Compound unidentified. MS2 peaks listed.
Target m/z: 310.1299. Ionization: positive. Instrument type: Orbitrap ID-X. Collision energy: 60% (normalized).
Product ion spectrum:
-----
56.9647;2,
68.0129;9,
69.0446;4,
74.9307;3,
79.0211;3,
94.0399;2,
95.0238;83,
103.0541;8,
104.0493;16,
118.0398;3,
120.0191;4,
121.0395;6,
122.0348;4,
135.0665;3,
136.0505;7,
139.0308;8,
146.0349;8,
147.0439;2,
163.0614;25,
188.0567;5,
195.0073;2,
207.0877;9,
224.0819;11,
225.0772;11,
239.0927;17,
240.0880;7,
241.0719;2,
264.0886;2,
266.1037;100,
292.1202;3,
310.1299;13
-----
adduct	[M+H]+
formula	C16H15N5O2
smiles	O=c1nc(-c2ccccc2)[nH]c2nc(N3CCOCC3)ncc12
